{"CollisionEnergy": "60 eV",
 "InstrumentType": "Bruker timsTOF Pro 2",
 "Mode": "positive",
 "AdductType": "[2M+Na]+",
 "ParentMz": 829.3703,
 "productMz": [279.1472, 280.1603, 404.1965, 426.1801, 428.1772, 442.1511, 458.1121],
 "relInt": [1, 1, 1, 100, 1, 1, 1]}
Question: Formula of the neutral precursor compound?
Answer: C21H26FN3O4
Question: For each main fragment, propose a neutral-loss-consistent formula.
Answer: 426.1801 C21H26FN3NaO4+
Question: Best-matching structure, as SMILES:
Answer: COc1ccc(F)cc1C(=O)NC1CN(C(=O)CC2CCNC2=O)CC2(CC2)C1
